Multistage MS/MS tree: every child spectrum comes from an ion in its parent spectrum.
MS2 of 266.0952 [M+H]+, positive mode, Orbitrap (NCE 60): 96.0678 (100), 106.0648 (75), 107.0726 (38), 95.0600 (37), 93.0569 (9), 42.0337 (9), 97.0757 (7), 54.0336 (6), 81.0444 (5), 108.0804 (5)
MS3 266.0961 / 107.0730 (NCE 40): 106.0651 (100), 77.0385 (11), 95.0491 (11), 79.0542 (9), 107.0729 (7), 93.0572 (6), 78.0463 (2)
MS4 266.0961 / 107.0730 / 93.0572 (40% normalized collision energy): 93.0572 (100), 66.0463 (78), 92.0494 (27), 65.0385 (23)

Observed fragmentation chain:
C12H16N3O2S+, minus C5H7N2O2S gives C7H9N+, minus CH2 gives C6H7N+
Q: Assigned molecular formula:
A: C12H15N3O2S
Q: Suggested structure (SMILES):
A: Cc1n[nH]c(C)c1S(=O)(=O)N(C)c1ccccc1
